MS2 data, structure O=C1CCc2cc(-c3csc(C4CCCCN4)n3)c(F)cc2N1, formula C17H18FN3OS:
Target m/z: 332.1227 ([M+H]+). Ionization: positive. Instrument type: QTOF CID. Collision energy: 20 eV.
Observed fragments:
**high** 84.0809, 249.0500
**mid** 251.0468, 332.1236
Ion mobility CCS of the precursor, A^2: 184.2
